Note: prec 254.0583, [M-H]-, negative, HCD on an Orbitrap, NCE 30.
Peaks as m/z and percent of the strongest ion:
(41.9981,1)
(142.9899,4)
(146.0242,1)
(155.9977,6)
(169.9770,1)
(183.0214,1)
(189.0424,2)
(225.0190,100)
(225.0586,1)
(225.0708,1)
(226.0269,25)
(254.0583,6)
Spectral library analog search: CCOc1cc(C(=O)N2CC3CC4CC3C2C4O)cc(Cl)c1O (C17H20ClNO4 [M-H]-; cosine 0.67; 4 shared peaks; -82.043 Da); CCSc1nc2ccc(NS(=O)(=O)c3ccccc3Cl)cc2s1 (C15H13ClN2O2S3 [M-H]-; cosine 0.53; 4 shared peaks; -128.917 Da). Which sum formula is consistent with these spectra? C12H14ClNO3. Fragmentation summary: 226.0269 C10H9ClNO3-; 225.0190 C10H8ClNO3-; 155.9977 C7H5ClO2-. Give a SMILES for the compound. N(C(=O)c1cc(Cl)c(O)c(OCC)c1)C1CC1.
